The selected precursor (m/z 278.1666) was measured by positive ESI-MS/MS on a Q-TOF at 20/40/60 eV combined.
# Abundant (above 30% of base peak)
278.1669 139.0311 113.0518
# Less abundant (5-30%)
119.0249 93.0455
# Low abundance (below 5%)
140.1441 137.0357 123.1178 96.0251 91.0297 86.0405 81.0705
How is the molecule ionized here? [M+H]+
Chemical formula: C15H20FN3O
Detected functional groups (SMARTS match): urea, pyridine, aryl fluoride
Compound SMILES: O=C(Nc1ccc(F)nc1)NC1CCCC(C2CC2)C1
